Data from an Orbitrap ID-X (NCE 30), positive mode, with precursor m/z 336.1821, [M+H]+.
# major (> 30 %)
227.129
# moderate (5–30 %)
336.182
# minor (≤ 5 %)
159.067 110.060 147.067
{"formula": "C19H21N5O", "rdbe": "12", "smiles": "c12cccnc1ncnc2N1CCC(COc2ccnc(C)c2)CC1"}
